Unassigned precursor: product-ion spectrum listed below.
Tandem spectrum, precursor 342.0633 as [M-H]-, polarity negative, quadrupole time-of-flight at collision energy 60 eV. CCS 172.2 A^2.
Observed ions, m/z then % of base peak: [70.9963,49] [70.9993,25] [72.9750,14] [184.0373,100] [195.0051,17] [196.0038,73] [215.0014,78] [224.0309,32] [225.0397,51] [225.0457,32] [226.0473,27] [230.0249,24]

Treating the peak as [M-H]- leaves a neutral of 342.0633 + 1.0073 = 343.0706 Da.
Of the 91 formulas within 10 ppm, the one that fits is C13H12F3N5OS (-2.6 ppm, RDBE 9).
Fragments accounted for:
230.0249 C10H7F3NS-, loss of C3H4N4O
226.0473 C11H7F3NO-, loss of C2H4N4S
195.0051 C10H2F3O-, loss of C3H9N5S
184.0373 C9H5F3N-, loss of C4H6N4OS
72.9750 C2HOS-, loss of C11H10F3N5
70.9963 C3H3S-, loss of C10H8F3N5O
Match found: C13H12F3N5OS / Cn1nnnc1SC1CCN(c2ccc(C(F)(F)F)cc2)C1=O
